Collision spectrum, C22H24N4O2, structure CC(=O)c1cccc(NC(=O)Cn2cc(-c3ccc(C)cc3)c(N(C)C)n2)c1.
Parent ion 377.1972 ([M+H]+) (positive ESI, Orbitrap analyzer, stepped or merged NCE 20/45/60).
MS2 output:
117.0696 2
132.0805 3
144.0805 6
145.0885 2
146.0961 6
160.1119 2
171.0913 4
171.1046 2
173.1072 5
198.1024 20
199.1101 7
200.1180 9
201.1258 5
214.1337 100
377.1964 96
